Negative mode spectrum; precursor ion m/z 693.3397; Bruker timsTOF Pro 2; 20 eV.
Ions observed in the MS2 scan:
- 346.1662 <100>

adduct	[2M-H]-
neutral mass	347.1733
formula	C19H25NO5
rdbe	8
